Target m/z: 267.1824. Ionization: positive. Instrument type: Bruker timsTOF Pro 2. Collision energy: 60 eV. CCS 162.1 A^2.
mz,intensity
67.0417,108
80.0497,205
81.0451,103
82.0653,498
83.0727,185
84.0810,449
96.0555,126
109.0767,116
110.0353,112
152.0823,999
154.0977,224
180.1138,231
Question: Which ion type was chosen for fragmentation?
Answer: [M+H]+
Question: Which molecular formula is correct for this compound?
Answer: C13H22N4O2
Question: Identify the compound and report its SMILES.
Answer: CC(=O)NC1CCCN(c2noc(C(C)(C)C)n2)C1
